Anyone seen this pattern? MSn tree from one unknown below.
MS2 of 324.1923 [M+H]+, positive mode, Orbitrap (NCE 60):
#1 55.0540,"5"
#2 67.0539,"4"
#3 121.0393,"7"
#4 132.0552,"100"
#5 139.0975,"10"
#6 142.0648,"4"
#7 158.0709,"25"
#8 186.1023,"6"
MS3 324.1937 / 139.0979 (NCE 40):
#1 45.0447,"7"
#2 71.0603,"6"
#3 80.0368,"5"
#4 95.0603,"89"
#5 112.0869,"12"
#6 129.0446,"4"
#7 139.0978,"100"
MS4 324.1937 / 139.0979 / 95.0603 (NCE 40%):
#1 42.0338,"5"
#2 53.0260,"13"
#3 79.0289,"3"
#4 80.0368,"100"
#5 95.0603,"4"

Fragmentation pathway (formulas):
C17H22N7+, minus C11H11N3 gives C6H11N4+, minus CH4N2 gives C5H7N2+
formula	C17H21N7
smiles	CN(C)c1cc(NC2CCN(c3cc(C#N)ccn3)CC2)ncn1
